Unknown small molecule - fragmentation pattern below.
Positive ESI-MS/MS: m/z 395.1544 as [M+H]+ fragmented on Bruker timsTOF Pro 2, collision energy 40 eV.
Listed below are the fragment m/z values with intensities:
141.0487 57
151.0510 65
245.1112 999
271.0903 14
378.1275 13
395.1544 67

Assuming [M+H]+, subtracting the adduct gives 395.1544 - 1.0073 = 394.1471 Da for the neutral.
Mass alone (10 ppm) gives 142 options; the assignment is C21H22N4O2S, error +2.0 ppm, RDBE 13.
Fragment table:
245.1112 C14H17N2S+, loss of C7H6N2O2
151.0510 C7H7N2O2+, loss of C14H16N2S
141.0487 C6H9N2S+, loss of C15H14N2O2
Parts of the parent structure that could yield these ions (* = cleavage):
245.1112 *N(C)c1nc2c(s1)CC(c1ccccc1)CC2
151.0510 *C(=O)c1c(C)c(C)n[nH]c1=O
Compound: c12nc(N(C)C(=O)c3c(C)c(C)n[nH]c3=O)sc1CC(c1ccccc1)CC2; Formula: C21H22N4O2S
